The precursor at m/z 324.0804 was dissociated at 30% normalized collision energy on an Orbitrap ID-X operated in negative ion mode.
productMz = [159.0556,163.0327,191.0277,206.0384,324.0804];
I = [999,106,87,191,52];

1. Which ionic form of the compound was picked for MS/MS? [M-H]-
2. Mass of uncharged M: 325.0885
3. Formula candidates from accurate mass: C7H19ClF2N5O3P (-1.6 ppm), C17H15N3O2S (-2.5 ppm), C8H14F2N7O3P (+4.0 ppm), C13H18ClF2NO4 (-4.8 ppm), C15H14F3N3S (+5.0 ppm); 37 CHNOPSFCl formulas within 5 ppm
4. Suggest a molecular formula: C17H15N3O2S
5. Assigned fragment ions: 206.0384 C9H8N3OS-; 191.0277 C9H7N2OS-; 163.0327 C8H7N2S-
6. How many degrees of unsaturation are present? 12
7. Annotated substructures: amide, thioether, benzene ring
8. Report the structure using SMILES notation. CSc1ccccc1-c1nnc(NC(=O)Cc2ccccc2)o1
